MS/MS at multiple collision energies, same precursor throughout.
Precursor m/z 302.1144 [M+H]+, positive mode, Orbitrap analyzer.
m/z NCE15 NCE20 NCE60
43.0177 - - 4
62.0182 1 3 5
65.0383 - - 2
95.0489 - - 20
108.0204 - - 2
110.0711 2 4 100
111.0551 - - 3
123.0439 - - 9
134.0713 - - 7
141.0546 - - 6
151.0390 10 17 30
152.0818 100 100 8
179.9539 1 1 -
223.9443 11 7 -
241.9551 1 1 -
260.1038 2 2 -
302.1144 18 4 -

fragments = 151.0390 C8H7O3+, 95.0489 C6H7O+
formula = C15H15N3O4
smiles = COc1ccc(Oc2ncccc2NC(C)=O)c(C(N)=O)c1
